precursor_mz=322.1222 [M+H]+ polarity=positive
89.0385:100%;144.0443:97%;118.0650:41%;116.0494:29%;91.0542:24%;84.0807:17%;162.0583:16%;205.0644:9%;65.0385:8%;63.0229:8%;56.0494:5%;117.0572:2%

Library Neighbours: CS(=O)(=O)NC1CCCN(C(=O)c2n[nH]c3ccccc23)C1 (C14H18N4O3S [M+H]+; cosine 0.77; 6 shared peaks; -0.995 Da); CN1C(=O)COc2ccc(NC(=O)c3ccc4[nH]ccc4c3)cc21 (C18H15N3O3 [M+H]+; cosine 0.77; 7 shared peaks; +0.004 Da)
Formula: C15H19N3O3S
Diagnostic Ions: 84.0807 = tetrahydropyridinium (piperidine type)
Smiles: CS(=O)(=O)N1CCCC(NC(=O)c2cc3ccccc3[nH]2)C1
Instrument: Orbitrap ID-X, MSn scans merged into one pseudo-MS2
Collision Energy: stepped or merged NCE 20/30/40/60
